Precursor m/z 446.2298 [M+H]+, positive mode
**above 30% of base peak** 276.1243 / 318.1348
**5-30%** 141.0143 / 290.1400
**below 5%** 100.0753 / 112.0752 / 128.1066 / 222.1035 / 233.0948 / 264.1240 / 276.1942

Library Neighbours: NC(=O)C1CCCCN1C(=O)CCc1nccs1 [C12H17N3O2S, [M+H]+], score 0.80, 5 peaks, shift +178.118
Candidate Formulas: C24H27N7O2 (-0.2 ppm), C15H33ClFN7O5 (+2.1 ppm), C21H28FN7O3 (-2.8 ppm), C24H29F6N (+4.7 ppm); 62 CHNOPSFCl formulas within 5 ppm
Formula: C24H27N7O2
Fragments: 318.1348 C18H16N5O+; 290.1400 C17H16N5+; 276.1243 C16H14N5+
Groups: amide, benzene ring, piperidine, pyrazole
Smiles: Cc1ccc(C)c(-c2cc3c4nnc(CCC(=O)N5CCC(C(N)=O)CC5)n4ccn3n2)c1
Instrument: Orbitrap ID-X
Collision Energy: NCE 60
